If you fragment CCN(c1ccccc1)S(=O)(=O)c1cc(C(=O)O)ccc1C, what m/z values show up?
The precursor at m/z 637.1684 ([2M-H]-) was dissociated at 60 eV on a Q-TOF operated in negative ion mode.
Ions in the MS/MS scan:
strong (>30%): 120.0819 [C8H10N-]
medium (5-30%): 154.0081 [C7H6O2S-] 184.0443 [C8H10NO2S-]
weak (<5%): 91.0551 [C7H7-] 274.0893 [C15H16NO2S-] 318.0801 [C16H16NO4S-]
